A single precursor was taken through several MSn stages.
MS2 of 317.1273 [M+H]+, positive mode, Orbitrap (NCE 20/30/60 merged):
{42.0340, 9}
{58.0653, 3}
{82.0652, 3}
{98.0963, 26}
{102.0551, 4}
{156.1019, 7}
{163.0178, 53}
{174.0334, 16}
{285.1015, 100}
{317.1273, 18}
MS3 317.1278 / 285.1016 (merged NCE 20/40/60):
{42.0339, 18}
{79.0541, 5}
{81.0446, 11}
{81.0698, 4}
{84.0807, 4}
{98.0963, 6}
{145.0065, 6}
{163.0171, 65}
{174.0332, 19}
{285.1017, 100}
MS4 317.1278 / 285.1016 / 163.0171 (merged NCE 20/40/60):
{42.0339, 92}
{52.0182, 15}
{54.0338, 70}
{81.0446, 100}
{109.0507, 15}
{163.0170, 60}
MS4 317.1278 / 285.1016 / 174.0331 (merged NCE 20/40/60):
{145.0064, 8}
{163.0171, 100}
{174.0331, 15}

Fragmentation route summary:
C12H21N4O4S+, minus CH4O gives C11H17N4O3S+, minus C6H9NO gives C5H8N3O2S+
Formula	C12H20N4O4S
Smiles	COC(=O)N1CCC(CNS(=O)(=O)c2cn(C)cn2)CC1
